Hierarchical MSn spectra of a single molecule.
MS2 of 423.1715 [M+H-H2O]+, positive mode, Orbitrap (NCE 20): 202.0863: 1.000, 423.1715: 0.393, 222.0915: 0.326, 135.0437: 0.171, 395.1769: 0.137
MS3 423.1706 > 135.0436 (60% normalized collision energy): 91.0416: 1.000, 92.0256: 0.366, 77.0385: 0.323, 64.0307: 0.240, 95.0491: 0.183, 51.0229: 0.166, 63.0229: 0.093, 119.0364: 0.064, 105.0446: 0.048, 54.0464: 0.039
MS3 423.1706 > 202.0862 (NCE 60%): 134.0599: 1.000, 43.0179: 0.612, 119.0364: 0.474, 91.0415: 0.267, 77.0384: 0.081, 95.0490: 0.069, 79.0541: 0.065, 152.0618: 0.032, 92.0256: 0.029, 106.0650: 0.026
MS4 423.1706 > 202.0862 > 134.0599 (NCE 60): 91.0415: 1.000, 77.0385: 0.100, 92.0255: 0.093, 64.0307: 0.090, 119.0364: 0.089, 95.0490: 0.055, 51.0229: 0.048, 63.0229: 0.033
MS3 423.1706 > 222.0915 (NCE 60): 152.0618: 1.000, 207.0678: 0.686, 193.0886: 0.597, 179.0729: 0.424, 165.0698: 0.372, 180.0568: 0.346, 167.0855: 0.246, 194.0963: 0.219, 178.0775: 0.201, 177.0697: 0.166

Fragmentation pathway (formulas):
C27H23N2O3+ -(C19H16N2O)-> C8H7O2+
C27H23N2O3+ -(C15H11NO)-> C12H12NO2+ -(C4H4O)-> C8H8NO+
C27H23N2O3+ -(C12H11NO2)-> C15H12NO+
1. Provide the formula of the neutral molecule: C27H24N2O4
2. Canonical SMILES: COc1ccc(-c2nc(CN3C(=O)C(O)(c4ccc(C)cc4)c4ccccc43)c(C)o2)cc1
